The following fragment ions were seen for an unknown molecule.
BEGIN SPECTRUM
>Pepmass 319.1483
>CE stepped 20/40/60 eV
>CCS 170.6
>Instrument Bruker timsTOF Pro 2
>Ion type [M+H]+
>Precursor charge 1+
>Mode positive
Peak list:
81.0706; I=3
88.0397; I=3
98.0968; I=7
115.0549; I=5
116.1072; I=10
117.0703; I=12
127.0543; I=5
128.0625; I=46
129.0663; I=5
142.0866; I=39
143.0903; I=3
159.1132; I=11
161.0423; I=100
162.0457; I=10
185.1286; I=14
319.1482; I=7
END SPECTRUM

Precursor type [M+H]+; M(neutral) = 319.1483 - 1.0073 = 318.1410 Da.
Neutral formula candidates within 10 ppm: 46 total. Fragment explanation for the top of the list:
C8H24FN6O2PS +2.2 ppm, 91%
C17H22N2O2S +2.6 ppm, 92%
C10H19FN8OS +7.4 ppm, 64%
On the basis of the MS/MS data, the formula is C17H22N2O2S (+2.6 ppm; 8 rings and double bonds).
Assign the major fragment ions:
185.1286 C9H17N2O2+, loss of C8H6S
161.0423 C10H9S+, loss of C7H14N2O2
159.1132 C7H15N2O2+, loss of C10H8S
142.0866 C7H12NO2+, loss of C10H11NS
116.1072 C6H14NO+, loss of C11H9NOS
98.0968 C6H12N+, loss of C11H11NO2S
Substructures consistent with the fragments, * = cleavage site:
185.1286 *C(C)NC(=O)N1CCCC(CO)C1
161.0423 *C(C)c1csc2ccccc12
159.1132 *NC(=O)N1CCCC(CO)C1
142.0866 *C(=O)N1CCCC(CO)C1
Solution: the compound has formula C17H22N2O2S and SMILES CC(NC(=O)N1CCCC(CO)C1)c1csc2ccccc12.
